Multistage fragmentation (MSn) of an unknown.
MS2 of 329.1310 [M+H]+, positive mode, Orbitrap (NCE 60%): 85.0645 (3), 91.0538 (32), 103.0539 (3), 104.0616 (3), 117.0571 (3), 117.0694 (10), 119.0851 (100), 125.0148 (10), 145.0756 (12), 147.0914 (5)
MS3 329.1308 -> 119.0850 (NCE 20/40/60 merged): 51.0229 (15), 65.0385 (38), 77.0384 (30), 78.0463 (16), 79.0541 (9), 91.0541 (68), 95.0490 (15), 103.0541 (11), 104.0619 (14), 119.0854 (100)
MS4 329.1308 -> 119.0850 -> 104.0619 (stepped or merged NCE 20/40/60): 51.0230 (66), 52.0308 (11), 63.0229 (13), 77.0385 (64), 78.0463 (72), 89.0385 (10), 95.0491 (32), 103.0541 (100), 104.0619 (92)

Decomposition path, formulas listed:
C18H21N2O2S+ -(C9H10N2O2S)-> C9H11+ -(CH3)-> C8H8+
{"formula": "C18H20N2O2S", "smiles": "Cc1cc(C)c(S(=O)(=O)N2CCN=C2c2ccccc2)c(C)c1"}
